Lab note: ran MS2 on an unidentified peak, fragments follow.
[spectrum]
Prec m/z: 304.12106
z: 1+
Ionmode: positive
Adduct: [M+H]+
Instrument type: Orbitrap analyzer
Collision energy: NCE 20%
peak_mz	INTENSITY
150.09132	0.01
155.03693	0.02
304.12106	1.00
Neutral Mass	303.1138
Precursor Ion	C16H19ClN3O+
Formula	C16H18ClN3O
Rdbe	9
Groups	methoxy; aniline nitrogen; benzene ring; pyridine; piperazine; aryl chloride
Smiles	COc1ccccc1N1CCN(c2ccncc2Cl)CC1
